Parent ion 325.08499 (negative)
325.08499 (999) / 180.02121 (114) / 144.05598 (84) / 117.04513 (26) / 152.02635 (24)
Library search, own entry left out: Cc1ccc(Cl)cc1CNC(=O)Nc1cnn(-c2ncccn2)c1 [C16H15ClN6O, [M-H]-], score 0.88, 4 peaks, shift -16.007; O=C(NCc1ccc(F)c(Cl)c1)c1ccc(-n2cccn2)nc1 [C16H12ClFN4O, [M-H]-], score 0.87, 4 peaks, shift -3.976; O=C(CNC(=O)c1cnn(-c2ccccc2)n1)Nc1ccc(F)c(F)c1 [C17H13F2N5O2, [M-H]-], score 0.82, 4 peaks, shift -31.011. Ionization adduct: [M-H]-. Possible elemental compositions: C9H19ClN6O3S (-1.6 ppm), C17H15ClN4O (-3.6 ppm), C8H16F2N8S2 (+4.7 ppm); 39 CHNOPSFCl formulas within 5 ppm. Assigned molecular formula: C17H15ClN4O. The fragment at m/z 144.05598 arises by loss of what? C9H8ClNO. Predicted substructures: amide, benzene ring, pyridine, pyrazole, aryl chloride. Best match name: N-[1-(4-chlorophenyl)ethyl]-6-(1H-pyrazol-1-yl)nicotinamide. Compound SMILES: c1(-n2cccn2)ccc(C(=O)NC(C)c2ccc(Cl)cc2)cn1. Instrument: Orbitrap ID-X. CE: NCE 20%.
